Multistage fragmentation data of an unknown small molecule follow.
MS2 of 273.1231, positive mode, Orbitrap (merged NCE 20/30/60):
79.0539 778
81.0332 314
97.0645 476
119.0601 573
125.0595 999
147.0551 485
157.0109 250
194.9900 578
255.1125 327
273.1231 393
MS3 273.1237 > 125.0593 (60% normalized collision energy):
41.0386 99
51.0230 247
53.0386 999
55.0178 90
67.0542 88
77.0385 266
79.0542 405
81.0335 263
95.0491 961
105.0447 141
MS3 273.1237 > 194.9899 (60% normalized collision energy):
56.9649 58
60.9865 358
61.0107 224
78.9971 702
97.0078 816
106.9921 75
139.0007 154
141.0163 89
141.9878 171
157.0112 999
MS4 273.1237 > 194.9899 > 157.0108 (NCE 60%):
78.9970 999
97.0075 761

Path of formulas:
C15H17N2O3+ -(C8H8N2O)-> C7H9O2+
What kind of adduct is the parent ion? [M+H]+. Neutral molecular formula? C15H16N2O3. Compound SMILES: c1cccc2c1NC(=O)CN2C(=O)C1CC2CCC1O2.
